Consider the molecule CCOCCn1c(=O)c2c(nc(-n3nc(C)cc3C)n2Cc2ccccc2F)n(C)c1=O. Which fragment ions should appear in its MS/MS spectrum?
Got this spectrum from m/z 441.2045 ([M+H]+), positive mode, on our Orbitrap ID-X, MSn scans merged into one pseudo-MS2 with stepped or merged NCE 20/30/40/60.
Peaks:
mz,intensity,formula
287.1251,100,C13H15N6O2+
109.0445,83,C7H6F+
395.1623,44,C20H20FN6O2+
83.0290,35,
441.2041,22,C22H26FN6O3+
163.0977,20,
57.0134,18,
190.1085,13,
125.0708,10,
136.0555,10,
63.0228,7,
286.1174,6,
